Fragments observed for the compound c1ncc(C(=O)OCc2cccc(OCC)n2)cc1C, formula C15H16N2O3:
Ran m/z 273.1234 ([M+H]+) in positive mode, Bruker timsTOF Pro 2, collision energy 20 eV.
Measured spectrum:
```text
136.076 999 [C8H10NO+]
273.124 730 [C15H17N2O3+]
120.045 223 [C7H6NO+]
80.050 81 [C5H6N+]
108.045 47 [C6H6NO+]
245.093 42 [C13H13N2O3+]
92.050 35 [C6H6N+]
93.070 33
```
